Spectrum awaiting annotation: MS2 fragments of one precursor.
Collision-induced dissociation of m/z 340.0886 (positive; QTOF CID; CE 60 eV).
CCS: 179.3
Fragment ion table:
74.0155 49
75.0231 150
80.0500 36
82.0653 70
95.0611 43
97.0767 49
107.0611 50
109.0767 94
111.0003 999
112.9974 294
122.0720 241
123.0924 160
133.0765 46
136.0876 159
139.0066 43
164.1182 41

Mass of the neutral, [M+H]+ basis: 340.0886 - 1.0073 = 339.0813 Da
Candidates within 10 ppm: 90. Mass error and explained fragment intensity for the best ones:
C10H15F2N5O4S +0.1 ppm, 100%
C13H12ClF2N7 +0.7 ppm, 100%
C15H18ClN3O2S +1.5 ppm, 100%
C14H18N3O3PS +2.0 ppm, 100%
C13H17N5O2S2 -3.1 ppm, 100%
Coverage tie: C15H18ClN3O2S and C13H12ClF2N7. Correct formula C15H18ClN3O2S, mass error +1.5 ppm, RDBE 8.
The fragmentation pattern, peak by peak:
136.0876 C7H10N3+, loss of C8H9ClO2S
123.0924 C7H11N2+, loss of C8H8ClNO2S
122.0720 C6H8N3+, loss of C9H11ClO2S
111.0003 C6H4Cl+, loss of C9H15N3O2S
75.0231 C6H3+, loss of C9H16ClN3O2S
Taken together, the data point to Cc1c(C2CCCN2S(=O)(=O)c2ccc(Cl)cc2)cnn1C (C15H18ClN3O2S).
